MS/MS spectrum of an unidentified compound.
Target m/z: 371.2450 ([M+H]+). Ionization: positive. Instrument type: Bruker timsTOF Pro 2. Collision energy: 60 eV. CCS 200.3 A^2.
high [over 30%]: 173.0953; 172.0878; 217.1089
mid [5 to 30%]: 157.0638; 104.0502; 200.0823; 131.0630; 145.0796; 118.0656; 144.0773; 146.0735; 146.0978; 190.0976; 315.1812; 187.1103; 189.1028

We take [M+H]+, so the intact neutral weighs 371.2450 - 1.0073 = 370.2377 Da.
Accurate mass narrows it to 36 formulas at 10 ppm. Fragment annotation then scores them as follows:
C19H35N2O3P -2.2 ppm, 65%
C21H30N4O2 +2.3 ppm, 93%
C19H29F3N4 +8.9 ppm, 61%
C17H26N10 +9.5 ppm, 88%
Highest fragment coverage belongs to C21H30N4O2, which deviates by +2.3 ppm and has RDBE 9.
Peak-by-peak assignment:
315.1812 C17H23N4O2+, loss of butene (C4H8)
217.1089 C11H13N4O+, loss of C10H18O
200.0823 C11H10N3O+, loss of C10H21NO
172.0878 C10H10N3+, loss of C11H21NO2
104.0502 C7H6N+, loss of C14H25N3O2
Record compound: 1-tert-butyl-6-cyclopropyl-3-methyl-N-[1-(oxolan-2-yl)ethyl]-1H-pyrazolo[3,4-b]pyridine-4-carboxamide [C21H30N4O2] Cc1nn(C(C)(C)C)c2nc(C3CC3)cc(C(=O)NC(C)C3CCCO3)c12
